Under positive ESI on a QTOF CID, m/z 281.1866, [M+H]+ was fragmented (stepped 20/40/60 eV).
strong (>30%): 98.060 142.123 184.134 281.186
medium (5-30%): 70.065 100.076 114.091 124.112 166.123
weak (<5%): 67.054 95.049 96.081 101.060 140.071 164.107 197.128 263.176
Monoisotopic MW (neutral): 280.1787. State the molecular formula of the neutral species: C15H24N2O3. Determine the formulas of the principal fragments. 184.134 C10H18NO2+, 142.123 C8H16NO+, 124.112 C8H14N+, 98.060 C5H8NO+, 70.065 C4H8N+. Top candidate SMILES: CC1CN(C(=O)CC2CCCC(=O)N2)CC2(CCC2)O1.
